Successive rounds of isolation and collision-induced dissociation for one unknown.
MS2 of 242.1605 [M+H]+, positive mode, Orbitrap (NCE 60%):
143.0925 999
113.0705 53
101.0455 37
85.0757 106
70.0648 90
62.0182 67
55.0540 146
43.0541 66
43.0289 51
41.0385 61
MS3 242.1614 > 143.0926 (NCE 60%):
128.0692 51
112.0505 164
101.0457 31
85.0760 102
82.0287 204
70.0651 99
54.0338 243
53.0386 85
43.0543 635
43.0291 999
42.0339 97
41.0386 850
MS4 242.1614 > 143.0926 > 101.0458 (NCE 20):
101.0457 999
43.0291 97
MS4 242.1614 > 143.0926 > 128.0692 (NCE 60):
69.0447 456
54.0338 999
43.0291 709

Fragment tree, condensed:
C10H20N5O2+ -(C5H9NO)-> C5H11N4O+ -(C3H6)-> C2H5N4O+
C10H20N5O2+ -(C5H9NO)-> C5H11N4O+ -(CH3)-> C4H8N4O+
Question: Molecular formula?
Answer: C10H19N5O2
Question: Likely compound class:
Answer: Triazoles
Question: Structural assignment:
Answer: C(C)(C)(C)NC(=O)n1nc(C(C)C)n(N)c1=O
Question: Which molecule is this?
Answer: Amicarbazone
